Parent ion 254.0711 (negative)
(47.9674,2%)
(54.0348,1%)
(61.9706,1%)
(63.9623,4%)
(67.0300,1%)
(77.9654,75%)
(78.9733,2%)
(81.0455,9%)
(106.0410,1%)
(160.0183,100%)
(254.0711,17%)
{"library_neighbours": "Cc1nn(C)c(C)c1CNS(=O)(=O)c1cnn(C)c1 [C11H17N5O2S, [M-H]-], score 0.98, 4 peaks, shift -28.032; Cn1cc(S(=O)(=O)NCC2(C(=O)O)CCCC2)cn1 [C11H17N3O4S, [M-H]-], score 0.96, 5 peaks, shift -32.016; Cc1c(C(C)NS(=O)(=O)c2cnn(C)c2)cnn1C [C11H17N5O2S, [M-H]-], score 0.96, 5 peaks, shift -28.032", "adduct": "[M-H]-", "neutral_mass": "255.0790", "formula": "C9H13N5O2S", "fragments": "160.0183 C4H6N3O2S-; 81.0455 C4H5N2-; 77.9654 NO2S-; 63.9623 O2S-", "groups": "sulfonamide; imidazole; pyrazole", "smiles": "c1(C)[nH]ncc1CNS(=O)(=O)c1cn(C)cn1", "instrument": "Orbitrap ID-X, MSn scans merged into one pseudo-MS2", "collision_energy": "stepped or merged NCE 20/30/40/60"}
